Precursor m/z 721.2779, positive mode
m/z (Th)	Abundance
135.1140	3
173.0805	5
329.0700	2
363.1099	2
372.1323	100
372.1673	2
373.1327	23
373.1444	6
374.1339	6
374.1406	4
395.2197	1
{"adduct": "[2M+Na]+", "neutral_mass": "349.1426", "formula": "C20H19N3O3", "groups": "alcohol, aniline nitrogen, benzene ring, furan, pyrimidine", "smiles": "CC(O)CN(Cc1nc2c(oc3ccccc32)c(=O)[nH]1)c1ccccc1", "instrument": "Bruker timsTOF Pro 2", "collision_energy": "20/40/60 eV combined", "ccs": "258.0"}
